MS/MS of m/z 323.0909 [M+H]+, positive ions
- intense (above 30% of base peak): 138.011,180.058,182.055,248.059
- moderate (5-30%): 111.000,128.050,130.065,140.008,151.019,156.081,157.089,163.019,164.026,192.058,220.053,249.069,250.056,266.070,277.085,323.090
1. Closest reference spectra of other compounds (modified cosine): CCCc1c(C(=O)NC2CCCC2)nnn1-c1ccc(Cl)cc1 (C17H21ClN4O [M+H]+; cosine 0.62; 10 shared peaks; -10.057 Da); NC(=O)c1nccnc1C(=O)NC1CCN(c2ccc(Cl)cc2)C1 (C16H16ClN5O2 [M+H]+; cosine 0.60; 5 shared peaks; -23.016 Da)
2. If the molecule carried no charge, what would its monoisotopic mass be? 322.0833
3. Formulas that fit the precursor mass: C14H15ClN4O3 (+1.1 ppm), C19H14O5 (-1.6 ppm), C12H11FN6O4 (+3.2 ppm), C7H20ClFN6OS2 (+7.3 ppm), C11H14F3N4O2P (+9.2 ppm); 84 CHNOPSFCl formulas within 10 ppm
4. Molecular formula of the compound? C14H15ClN4O3
5. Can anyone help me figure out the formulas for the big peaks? 277.085 C13H14ClN4O+, 248.059 C12H11ClN3O+, 111.000 C6H4Cl+
6. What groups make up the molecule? carboxylic acid; amide; benzene ring; aryl chloride
7. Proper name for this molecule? 2-{[1-(3-chlorophenyl)-5-propyl-1H-1,2,3-triazol-4-yl]formamido}acetic acid
8. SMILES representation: CCCc1c(C(=O)NCC(=O)O)nnn1-c1cccc(Cl)c1
9. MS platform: Bruker timsTOF Pro 2
10. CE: 20/40/60 eV combined
11. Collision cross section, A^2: 174.2
